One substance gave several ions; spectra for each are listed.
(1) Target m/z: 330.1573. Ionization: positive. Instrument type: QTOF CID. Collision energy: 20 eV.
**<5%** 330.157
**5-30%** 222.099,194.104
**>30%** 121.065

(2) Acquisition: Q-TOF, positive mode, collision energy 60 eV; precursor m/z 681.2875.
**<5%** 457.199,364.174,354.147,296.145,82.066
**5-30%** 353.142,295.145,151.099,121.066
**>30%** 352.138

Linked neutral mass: 329.1500 from 330.1573 as [M+H]+; 329.1491 from 681.2875 as [2M+Na]+
1. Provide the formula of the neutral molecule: C16H19N5O3
2. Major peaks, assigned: from the [M+H]+ precursor, 222.099 C9H12N5O2+, 194.104 C8H12N5O+, 121.065 C8H9O+
3. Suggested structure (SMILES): COc1ccc(CN2CCC(NC(=O)c3cnn(C)n3)C2=O)cc1
